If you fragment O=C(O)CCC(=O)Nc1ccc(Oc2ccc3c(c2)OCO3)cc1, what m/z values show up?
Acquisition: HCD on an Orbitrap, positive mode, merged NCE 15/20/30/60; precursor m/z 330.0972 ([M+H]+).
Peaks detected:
312.0869,1.00 [C17H14NO5+]  137.0231,0.58 [C7H5O3+]
230.0813,0.53 [C13H12NO3+]  108.0441,0.27 [C6H6NO+]
105.0697,0.24  330.0971,0.23 [C17H16NO6+]
107.0124,0.19 [C6H3O2+]  190.0499,0.13 [C10H8NO3+]
